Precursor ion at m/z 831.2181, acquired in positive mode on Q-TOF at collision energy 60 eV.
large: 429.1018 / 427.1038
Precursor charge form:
[2M+Na]+
Formula:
C20H21ClN2O5
